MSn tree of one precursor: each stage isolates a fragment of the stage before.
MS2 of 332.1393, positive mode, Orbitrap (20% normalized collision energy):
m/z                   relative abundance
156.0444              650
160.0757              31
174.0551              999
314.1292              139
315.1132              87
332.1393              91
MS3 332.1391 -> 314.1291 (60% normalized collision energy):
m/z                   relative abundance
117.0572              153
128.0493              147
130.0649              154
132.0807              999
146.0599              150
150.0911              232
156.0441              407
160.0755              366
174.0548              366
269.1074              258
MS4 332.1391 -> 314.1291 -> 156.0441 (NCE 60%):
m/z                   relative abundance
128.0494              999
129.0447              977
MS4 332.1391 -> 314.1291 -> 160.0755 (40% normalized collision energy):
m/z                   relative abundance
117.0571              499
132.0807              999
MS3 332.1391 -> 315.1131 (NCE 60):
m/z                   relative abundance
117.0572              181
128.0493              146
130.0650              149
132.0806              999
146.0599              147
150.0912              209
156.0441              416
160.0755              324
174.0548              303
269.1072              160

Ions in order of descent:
C20H18N3O2+ -(H2O)-> C20H16N3O+ -(C10H10N2)-> C10H6NO+
C20H18N3O2+ -(H2O)-> C20H16N3O+ -(C10H6N2)-> C10H10NO+
C20H18N3O2+ -(H3N)-> C20H15N2O2+
Adduct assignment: [M+H]+
Assigned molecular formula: C20H17N3O2
Which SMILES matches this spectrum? NC(=O)c1cccc2c1CCCN2C(=O)c1cccc2cccnc12
